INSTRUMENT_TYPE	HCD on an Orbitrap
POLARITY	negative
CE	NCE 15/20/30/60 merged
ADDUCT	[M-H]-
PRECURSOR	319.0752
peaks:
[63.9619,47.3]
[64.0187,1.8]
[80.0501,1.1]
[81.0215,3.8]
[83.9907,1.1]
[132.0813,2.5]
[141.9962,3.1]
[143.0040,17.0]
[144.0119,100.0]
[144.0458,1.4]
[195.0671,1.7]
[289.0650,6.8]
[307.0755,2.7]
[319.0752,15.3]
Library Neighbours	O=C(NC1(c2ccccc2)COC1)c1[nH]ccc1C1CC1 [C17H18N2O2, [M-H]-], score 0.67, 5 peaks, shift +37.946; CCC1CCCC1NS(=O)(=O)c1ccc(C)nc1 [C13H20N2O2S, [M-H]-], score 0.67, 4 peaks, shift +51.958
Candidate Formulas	C13H18F2N2OS2 (-1.2 ppm), C15H16N2O4S (-1.9 ppm), C9H19Cl2FN4O3 (+2.0 ppm), C13H10F2N6O2 (-2.7 ppm); 41 CHNOPSFCl formulas within 5 ppm
Formula	C15H16N2O4S
Groups	carboxylic acid, aniline nitrogen, sulfonamide, benzene ring
Smiles	Cn1cc(S(=O)(=O)N2CCCc3ccccc32)cc1C(=O)O
